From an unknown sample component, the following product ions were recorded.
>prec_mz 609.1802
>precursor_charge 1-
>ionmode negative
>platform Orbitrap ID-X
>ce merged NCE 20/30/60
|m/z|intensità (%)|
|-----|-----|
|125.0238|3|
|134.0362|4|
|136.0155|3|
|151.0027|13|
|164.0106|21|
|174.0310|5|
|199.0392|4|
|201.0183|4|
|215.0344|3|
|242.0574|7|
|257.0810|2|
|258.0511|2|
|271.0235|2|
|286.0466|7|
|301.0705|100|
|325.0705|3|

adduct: [M-H]-
fragments: 301.0705 C16H13O6-; 286.0466 C15H10O6-; 242.0574 C14H10O4-; 164.0106 C8H4O4-; 151.0027 C7H3O4-
formula: C28H34O15
smiles: COc1ccc(C2CC(=O)c3c(O)cc(OC4OC(COC5OC(C)C(O)C(O)C5O)C(O)C(O)C4O)cc3O2)cc1O
name: hesperidin
reported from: Citrus reticulata, Citrus deliciosa, among others
